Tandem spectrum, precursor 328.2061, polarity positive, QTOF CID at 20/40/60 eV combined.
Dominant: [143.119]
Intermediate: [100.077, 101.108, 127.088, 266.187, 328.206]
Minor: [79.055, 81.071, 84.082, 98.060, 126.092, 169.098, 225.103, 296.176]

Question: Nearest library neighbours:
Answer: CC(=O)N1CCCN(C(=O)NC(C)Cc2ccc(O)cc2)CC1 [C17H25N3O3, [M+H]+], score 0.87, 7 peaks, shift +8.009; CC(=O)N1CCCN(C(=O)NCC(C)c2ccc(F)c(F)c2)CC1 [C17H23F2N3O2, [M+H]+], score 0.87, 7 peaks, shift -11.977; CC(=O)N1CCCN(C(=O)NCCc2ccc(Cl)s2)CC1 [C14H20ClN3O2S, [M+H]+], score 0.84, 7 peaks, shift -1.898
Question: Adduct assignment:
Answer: [M+H]+
Question: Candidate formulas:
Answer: C9H29N9S2 (+0.3 ppm), C16H26F5N (+0.9 ppm), C11H24F3N7O (-1.9 ppm), C16H29N3O2S (+2.4 ppm), C13H25N7O3 (-9.4 ppm); 24 CHNOPSFCl formulas within 10 ppm
Question: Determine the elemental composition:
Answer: C16H29N3O2S
Question: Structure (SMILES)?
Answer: CCSC1CCCC(NC(=O)N2CCCN(C(C)=O)CC2)C1
